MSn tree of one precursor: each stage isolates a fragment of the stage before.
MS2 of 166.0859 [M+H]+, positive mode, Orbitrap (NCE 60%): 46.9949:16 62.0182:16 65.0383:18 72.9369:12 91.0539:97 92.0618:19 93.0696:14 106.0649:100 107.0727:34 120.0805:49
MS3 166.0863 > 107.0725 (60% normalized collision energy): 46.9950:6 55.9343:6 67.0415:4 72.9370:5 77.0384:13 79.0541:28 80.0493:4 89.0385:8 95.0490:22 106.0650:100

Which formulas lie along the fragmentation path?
C9H12NO2+ -(C2H3O2)-> C7H9N+
- So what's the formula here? C9H11NO2
- Compound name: p-Tolylamino-acetic acid
- Structure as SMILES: Cc1ccc(NCC(=O)O)cc1
